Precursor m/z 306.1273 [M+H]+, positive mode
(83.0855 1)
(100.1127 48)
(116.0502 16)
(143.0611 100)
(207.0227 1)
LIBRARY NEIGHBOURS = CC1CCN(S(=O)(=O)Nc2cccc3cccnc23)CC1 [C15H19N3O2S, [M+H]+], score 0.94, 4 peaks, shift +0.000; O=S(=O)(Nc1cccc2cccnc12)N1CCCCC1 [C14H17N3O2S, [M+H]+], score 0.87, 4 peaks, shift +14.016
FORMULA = C15H19N3O2S
FRAGMENTS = 143.0611 C9H7N2+, 100.1127 C6H14N+
SMILES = N1(S(=O)(=O)Nc2cccc3cccnc23)CCCCCC1
INSTRUMENT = Bruker timsTOF Pro 2
COLLISION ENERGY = 40 eV
CCS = 166.8
